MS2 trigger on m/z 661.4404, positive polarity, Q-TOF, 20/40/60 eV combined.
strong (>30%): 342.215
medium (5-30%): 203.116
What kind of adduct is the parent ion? [2M+Na]+. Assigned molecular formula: C18H29N3O2. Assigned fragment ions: 342.215 C18H29N3NaO2+; 203.116 C10H16N2NaO+. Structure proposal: COc1c(C)cnc(CN(C)C(=O)NC2CCCCCC2)c1C.
